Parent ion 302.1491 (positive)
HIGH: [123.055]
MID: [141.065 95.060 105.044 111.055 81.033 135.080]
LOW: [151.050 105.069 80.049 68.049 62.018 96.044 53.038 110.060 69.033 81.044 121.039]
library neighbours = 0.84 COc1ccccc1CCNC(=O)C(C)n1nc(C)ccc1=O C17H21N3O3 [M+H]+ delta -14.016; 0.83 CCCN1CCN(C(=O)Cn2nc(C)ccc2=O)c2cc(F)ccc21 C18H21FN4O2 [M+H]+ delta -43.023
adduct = [M+H]+
formula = C16H19N3O3
fragments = 123.055 C6H7N2O+, 105.044 C6H5N2+, 95.060 C5H7N2+
smiles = COc1ccc(CCNC(=O)Cn2nc(C)ccc2=O)cc1
instrument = Orbitrap ID-X
collision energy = 60% (normalized)
